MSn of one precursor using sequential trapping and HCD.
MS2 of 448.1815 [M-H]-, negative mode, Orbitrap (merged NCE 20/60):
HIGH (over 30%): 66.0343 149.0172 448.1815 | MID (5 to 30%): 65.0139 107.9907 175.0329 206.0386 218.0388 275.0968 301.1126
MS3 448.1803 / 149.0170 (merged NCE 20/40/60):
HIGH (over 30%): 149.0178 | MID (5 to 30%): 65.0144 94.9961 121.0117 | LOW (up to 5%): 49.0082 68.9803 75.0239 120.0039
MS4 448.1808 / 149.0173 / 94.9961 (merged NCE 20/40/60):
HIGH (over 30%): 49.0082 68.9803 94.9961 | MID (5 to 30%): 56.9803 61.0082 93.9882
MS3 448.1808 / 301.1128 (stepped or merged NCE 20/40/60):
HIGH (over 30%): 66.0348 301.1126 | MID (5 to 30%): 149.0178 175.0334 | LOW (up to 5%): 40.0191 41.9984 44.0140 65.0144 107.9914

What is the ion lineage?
C24H26N5O2S-, minus C17H21N3O2 gives C7H5N2S-, minus C2H2N2 gives C5H3S-
C24H26N5O2S-, minus C9H9NO gives C15H17N4OS-
State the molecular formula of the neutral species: C24H27N5O2S
Output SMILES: O=C(c1cc(-c2cccs2)[nH]n1)N1CCCN(C2CCN(Cc3ccccc3)C2=O)CC1
Which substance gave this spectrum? 1-BENZYL-3-{4-[3-(THIOPHEN-2-YL)-1H-PYRAZOLE-5-CARBONYL]-1,4-DIAZEPAN-1-YL}PYRROLIDIN-2-ONE
